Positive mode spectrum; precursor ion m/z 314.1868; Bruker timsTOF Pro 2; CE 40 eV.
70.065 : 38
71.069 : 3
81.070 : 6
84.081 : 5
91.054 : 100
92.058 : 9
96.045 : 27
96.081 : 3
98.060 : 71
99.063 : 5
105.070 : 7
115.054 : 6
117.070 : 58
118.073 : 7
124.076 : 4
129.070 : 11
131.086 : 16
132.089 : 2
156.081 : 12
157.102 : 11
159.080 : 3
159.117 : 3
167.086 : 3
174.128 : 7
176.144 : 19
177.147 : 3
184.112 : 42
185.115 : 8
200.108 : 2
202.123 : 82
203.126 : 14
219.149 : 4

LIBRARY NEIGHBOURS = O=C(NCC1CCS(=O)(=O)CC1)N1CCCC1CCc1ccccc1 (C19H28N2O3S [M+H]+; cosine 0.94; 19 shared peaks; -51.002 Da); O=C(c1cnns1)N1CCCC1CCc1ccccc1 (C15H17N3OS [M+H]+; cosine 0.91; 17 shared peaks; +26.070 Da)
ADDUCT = [M+H]+
NEUTRAL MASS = 313.1790
FORMULA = C18H23N3O2
PRECURSOR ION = C18H24N3O2+
FRAGMENTS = 202.123 C13H16NO+; 184.112 C13H14N+; 176.144 C12H18N+; 117.070 C9H9+; 98.060 C5H8NO+; 96.045 C5H6NO+; 91.054 C7H7+; 70.065 C4H8N+
SMILES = Cc1ocnc1CNC(=O)N1CCCC1CCc1ccccc1
